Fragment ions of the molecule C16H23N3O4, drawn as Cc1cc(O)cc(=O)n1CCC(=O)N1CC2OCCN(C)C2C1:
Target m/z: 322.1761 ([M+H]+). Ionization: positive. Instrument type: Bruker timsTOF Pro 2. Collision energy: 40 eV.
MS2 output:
126.056 = 100 C6H8NO2+
197.129 = 23 C10H17N2O2+
180.067 = 22 C9H10NO3+
122.061 = 19 C7H8NO+
143.119 = 14 C7H15N2O+
68.051 = 14 C4H6N+
76.077 = 4 C3H10NO+
86.061 = 2 C4H8NO+
126.092 = 2 C7H12NO+
112.077 = 2 C6H10NO+
108.046 = 2 C6H6NO+
CCS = 167.2
